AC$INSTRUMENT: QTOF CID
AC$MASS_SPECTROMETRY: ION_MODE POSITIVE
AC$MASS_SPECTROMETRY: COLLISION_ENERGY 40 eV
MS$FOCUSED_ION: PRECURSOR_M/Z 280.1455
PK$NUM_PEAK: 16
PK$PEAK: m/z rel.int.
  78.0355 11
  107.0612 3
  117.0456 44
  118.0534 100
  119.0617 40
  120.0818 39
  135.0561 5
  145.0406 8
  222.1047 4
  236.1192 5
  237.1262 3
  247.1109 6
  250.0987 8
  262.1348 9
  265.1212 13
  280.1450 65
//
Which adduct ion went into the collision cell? [M+H]+. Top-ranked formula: C17H17N3O. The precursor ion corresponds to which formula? C17H18N3O+. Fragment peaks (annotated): 265.1212 C16H15N3O+, 120.0818 C8H10N+, 119.0617 C7H7N2+, 118.0534 C7H6N2+, 117.0456 C7H5N2+. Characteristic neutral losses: CH3 (a methyl radical) to 265.1212. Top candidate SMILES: CCc1ccc(NC(=O)c2ccc3nccn3c2)cc1C.
